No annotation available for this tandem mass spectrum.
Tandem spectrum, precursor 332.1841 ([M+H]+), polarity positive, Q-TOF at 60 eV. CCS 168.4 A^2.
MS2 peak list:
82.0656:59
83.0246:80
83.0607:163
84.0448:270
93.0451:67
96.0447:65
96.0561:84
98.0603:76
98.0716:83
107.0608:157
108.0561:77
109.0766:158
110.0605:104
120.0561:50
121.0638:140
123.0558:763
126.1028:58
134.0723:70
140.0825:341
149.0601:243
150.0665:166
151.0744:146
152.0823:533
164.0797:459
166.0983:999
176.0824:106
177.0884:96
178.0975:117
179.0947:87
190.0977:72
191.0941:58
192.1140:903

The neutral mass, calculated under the [M+H]+ assumption, is 332.1841 - 1.0073 = 331.1768 Da.
My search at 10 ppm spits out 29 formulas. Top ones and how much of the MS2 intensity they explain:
C12H22FN7O3 0.0 ppm, 95%
C13H26N5O3P -1.5 ppm, 97%
C15H21N7O2 +3.5 ppm, 100%
best_formula=C15H21N7O2 ppm_error=+3.5 rdbe=9
The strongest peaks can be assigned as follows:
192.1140 C10H14N3O+, loss of C5H8N4O
166.0983 C8H12N3O+, loss of C7H10N4O
152.0823 C7H10N3O+, loss of C8H12N4O
140.0825 C6H10N3O+, loss of C9H12N4O
123.0558 C6H7N2O+, loss of C9H15N5O
Output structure COc1cc(C)nc(N2CCN(C(=O)C(C)n3cncn3)CC2)n1, formula C15H21N7O2.
